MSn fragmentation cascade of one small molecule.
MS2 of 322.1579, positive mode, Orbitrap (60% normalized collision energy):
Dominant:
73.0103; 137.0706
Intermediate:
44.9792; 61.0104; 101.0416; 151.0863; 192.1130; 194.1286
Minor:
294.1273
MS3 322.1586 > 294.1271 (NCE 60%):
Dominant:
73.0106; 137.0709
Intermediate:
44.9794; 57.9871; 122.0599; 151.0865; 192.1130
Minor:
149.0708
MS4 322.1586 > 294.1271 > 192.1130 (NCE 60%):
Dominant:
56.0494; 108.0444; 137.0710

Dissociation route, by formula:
C16H24N3O2S+ -(C2H4)-> C14H20N3O2S+ -(C4H6OS)-> C10H14N3O+
Adduct: [M+H]+
Formula: C16H23N3O2S
Smiles: COc1cncc(N2CCN(C(=O)C3(SC)CCC3)CC2)c1
